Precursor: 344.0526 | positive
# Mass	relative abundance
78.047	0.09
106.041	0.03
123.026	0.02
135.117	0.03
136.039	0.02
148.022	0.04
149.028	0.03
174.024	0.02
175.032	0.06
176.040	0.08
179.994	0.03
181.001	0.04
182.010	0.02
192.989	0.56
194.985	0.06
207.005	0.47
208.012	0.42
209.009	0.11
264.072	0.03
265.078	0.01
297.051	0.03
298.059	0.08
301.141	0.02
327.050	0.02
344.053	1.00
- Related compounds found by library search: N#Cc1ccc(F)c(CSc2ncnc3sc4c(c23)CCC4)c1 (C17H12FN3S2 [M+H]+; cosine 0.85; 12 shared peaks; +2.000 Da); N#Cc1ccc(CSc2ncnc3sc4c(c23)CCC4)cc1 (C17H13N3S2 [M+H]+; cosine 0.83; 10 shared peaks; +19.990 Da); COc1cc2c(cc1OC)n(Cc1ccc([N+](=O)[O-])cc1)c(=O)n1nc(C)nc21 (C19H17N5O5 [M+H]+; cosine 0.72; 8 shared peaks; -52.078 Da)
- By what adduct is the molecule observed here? [M+H]+
- Which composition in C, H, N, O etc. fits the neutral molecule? C16H13N3O2S2
- Which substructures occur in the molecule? nitro, thioether, benzene ring, thiophene, pyrimidine
- Enter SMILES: O=[N+]([O-])c1ccc(CSc2ncnc3sc4c(c23)CCC4)cc1
- Instrument: Bruker timsTOF Pro 2
- Energy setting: 20/40/60 eV combined
- CCS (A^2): 184.2
